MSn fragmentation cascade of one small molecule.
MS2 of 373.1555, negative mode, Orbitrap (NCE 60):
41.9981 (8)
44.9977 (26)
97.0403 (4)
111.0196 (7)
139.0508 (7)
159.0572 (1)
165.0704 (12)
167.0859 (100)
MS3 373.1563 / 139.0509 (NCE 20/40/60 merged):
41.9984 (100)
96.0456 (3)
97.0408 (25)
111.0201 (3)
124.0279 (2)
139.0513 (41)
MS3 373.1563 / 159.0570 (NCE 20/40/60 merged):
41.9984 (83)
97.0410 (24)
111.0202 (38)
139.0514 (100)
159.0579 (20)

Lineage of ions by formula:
C20H22FN2O4-, minus C14H15FO2 gives C6H7N2O2-
C20H22FN2O4-, minus C14H14O2 gives C6H8FN2O2-
Q: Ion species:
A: [M+HCOO]-
Q: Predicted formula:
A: C19H21FN2O2
Q: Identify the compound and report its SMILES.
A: N(C(=O)C(c1ccccc1)c1ccccc1)C(C)C(=O)NCCF
